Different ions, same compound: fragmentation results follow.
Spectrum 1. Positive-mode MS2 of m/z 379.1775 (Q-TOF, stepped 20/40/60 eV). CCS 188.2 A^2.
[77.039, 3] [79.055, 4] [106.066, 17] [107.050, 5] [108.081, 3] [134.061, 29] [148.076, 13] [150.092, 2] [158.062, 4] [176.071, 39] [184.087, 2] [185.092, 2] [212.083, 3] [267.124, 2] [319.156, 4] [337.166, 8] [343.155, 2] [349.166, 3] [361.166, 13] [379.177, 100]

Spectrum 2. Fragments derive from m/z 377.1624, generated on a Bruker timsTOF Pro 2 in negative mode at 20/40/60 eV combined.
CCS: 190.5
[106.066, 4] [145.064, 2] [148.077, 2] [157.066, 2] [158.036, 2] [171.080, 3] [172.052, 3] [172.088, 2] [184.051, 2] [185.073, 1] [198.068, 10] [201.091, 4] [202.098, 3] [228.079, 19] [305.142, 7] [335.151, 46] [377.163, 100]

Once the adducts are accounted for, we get 378.1702 from 379.1775 as [M+H]+; 378.1697 from 377.1624 as [M-H]-.
- Composition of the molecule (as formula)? C21H22N4O3
- Which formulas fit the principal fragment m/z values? from the [M-H]- precursor, 335.151 C19H19N4O2-, 305.142 C18H17N4O-, 228.079 C12H10N3O2-, 198.068 C11H8N3O-, 106.066 C7H8N-
- Which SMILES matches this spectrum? C1CCOC1c1nc2cc(NC(=O)c3cccc(NC(C)=O)c3C)ccc2[nH]1
